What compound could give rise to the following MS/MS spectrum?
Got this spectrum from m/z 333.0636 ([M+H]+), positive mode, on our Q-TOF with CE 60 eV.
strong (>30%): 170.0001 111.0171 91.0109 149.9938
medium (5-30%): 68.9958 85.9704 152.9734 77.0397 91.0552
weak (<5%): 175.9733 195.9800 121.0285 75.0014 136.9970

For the [M+H]+ case the neutral comes to 333.0636 - 1.0073 = 332.0563 Da.
formula_candidates=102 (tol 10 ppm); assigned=C12H11F3N4O2S; error=+2.5 ppm; rdbe=8
The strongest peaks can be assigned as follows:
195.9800 C4HF3N3OS+, loss of C8H11NO
170.0001 C3H3F3N3S+, loss of C9H9NO2
152.9734 C3F3N2S+, loss of C9H12N2O2
68.9958 CF3+, loss of C11H12N4O2S
Each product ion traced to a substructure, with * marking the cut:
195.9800 *C(=O)Nc1nnc(C(F)(F)F)s1
170.0001 *Nc1nnc(C(F)(F)F)s1
152.9734 *c1nnc(C(F)(F)F)s1
68.9958 *C(F)(F)F
ID: O=C(NCCOc1ccccc1)Nc1nnc(C(F)(F)F)s1  FORMULA: C12H11F3N4O2S
